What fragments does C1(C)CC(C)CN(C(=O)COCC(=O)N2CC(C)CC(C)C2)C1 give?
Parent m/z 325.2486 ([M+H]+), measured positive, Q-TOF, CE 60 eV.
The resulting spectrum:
strong (>30%): 112.113 [C7H14N+] 126.128 [C8H16N+]
medium (5-30%): 70.066 [C4H8N+] 83.086 [C6H11+]
weak (<5%): 84.081 [C5H10N+] 95.086 [C7H11+] 97.102 [C7H13+] 154.123 [C9H16NO+] 184.133 [C10H18NO2+]
Ion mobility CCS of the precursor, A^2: 185.6
